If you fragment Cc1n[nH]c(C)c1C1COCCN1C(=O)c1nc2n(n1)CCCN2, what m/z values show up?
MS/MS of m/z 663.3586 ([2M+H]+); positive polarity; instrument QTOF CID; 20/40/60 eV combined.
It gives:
150.078  38 [C6H8N5+] | 151.062  128 [C6H7N4O+] | 194.104  997 [C8H12N5O+] | 236.115  398 [C10H14N5O2+] | 332.183  1000 [C15H22N7O2+] | 663.359  73
CCS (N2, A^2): 242.7
